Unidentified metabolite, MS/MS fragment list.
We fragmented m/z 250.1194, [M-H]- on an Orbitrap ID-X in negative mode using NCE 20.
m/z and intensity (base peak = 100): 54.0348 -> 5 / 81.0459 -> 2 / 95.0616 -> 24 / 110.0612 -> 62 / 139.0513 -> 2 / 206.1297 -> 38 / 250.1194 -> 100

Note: [M-H]- assumed; M = 250.1194 + 1.0073 = 251.1267 Da.
Entry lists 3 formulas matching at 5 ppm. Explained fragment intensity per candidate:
C10H19F2N3S -0.4 ppm, 23%
C12H17N3O3 -1.3 ppm, 100%
C7H18ClN7O +2.2 ppm, 71%
Assigning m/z 206.1297 as C11H16N3O- works for C12H17N3O3; the same peak has no subformula in C7H18ClN7O.
The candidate C12H17N3O3 wins on explained fragment intensity; error -1.3 ppm, RDBE 6.
Annotated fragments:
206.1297 C11H16N3O-, loss of carbon dioxide (CO2)
110.0612 C6H8NO-, loss of C6H8N2O2
95.0616 C5H7N2-, loss of C7H9NO3
54.0348 C3H4N-, loss of C9H12N2O3
Cleaved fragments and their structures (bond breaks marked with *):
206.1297 *C1CCCCN1C(=O)c1cc(C)nn1C
95.0616 *c1cc(C)nn1C
Pretty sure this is Cc1cc(C(=O)N2CCCCC2C(=O)O)n(C)n1 - formula checks out as C12H17N3O3.
Can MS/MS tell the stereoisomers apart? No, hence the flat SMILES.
